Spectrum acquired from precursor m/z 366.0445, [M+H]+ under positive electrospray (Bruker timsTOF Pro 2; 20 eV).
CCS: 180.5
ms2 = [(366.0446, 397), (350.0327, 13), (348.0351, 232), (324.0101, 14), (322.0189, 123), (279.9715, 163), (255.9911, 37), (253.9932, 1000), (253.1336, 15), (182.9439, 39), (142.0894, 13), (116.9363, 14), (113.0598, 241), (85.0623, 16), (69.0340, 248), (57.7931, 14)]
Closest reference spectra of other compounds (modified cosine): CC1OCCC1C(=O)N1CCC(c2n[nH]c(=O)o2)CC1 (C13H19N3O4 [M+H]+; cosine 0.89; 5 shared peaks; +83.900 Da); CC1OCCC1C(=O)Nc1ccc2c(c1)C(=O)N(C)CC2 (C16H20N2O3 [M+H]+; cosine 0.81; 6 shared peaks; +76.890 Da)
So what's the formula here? C15H16BrN3O3
Annotation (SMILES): CC1OCCC1C(=O)NCc1noc(-c2cccc(Br)c2)n1
